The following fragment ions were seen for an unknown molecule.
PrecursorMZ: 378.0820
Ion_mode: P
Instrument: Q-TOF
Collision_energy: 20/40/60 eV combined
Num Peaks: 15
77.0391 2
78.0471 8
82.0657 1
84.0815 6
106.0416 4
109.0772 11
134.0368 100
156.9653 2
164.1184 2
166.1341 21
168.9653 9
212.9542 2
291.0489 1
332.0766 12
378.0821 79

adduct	[M+H]+
formula	C17H20BrN3O2
smiles	Cn1nccc1C1CCN(C(C(=O)O)c2ccccc2Br)CC1
